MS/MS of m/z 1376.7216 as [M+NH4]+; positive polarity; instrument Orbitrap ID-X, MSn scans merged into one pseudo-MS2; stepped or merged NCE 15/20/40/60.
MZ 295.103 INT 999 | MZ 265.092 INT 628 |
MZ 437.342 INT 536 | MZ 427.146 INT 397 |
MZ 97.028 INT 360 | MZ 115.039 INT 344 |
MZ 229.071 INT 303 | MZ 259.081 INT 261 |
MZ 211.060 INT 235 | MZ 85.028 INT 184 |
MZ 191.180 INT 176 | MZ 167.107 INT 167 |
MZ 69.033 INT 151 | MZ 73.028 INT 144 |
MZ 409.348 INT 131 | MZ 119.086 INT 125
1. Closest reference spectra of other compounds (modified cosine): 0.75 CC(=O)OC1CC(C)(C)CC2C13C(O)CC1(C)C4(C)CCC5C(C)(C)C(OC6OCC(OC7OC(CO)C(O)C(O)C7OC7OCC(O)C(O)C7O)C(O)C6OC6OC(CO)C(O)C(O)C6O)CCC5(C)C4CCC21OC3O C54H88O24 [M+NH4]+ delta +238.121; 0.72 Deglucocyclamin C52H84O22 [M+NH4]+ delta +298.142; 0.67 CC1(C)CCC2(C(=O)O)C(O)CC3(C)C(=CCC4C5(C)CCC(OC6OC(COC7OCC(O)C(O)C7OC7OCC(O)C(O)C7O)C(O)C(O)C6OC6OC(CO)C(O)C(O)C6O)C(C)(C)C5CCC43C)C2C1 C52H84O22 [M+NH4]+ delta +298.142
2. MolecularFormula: C67H106O28
3. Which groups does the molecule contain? carboxylic acid; ester; alcohol; glycoside
4. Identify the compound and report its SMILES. C=CC(C)(O)CCC=C(C)C(=O)OC1CC2(C(=O)O)CCC3(C)C(=CCC4C5(C)CCC(OC6OC(COC7OCC(O)C(O)C7O)C(O)C(OC7OCC(O)C(O)C7O)C6OC6OC(CO)C(O)C(O)C6OC6OCC(O)C(O)C6O)C(C)(C)C5CCC43C)C2CC1(C)C
